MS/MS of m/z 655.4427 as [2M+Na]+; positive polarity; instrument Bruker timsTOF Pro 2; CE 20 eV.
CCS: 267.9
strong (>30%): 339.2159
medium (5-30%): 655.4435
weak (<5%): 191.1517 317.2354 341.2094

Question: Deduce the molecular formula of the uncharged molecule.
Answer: C18H28N4O
Question: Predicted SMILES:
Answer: Cc1ccc(NC(=O)N2CCC(CN3CCCCC3)C2)c(C)n1
